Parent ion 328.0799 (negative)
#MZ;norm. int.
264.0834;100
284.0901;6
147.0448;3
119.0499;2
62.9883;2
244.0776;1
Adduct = [M-H]-
Formula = C15H14F3NO4
Precursor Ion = C15H13F3NO4-
Fragments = 284.0901 C14H13F3NO2-, 264.0834 C14H12F2NO2-, 147.0448 C9H7O2-
Groups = carboxylic acid; amide; benzene ring; pyrrolidine; trifluoromethyl
Smiles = O=C(C1COc2ccccc21)N1CCC(C(=O)O)(C(F)(F)F)C1
Name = 1-(2,3-dihydro-1-benzofuran-3-carbonyl)-3-(trifluoromethyl)pyrrolidine-3-carboxylic acid
Instrument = Orbitrap ID-X
Collision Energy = NCE 20%
